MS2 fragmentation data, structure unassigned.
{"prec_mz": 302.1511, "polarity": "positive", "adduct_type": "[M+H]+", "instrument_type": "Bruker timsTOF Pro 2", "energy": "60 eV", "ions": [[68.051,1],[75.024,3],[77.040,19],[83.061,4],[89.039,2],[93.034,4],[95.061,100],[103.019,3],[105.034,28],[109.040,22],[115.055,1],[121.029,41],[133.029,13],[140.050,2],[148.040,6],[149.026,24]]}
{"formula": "C16H19N3O3", "smiles": "CC(C)N(Cc1cnn(C)c1)C(=O)c1cccc(C(=O)O)c1", "name": "3-{[(1-methyl-1H-pyrazol-4-yl)methyl](propan-2-yl)carbamoyl}benzoic acid"}
